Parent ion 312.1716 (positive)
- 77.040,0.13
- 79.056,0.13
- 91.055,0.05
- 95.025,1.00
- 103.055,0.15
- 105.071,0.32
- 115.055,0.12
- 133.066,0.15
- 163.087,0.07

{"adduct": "[M+H]+", "candidate_formulas": "C13H24F3N3S (+0.1 ppm), C16H26NO3P (-2.3 ppm), C18H21N3O2 (+3.0 ppm), C10H25N5O4S (+5.1 ppm); 26 CHNOPSFCl formulas within 10 ppm", "formula": "C18H21N3O2", "diagnostic_ions": "91.055 = benzyl/tropylium, 77.040 = phenyl", "smiles": "O=C(NC1c2ccccc2CC1O)c1ccn(C2CCCC2)n1", "instrument": "Bruker timsTOF Pro 2", "collision_energy": "60 eV", "ccs": "178.8"}
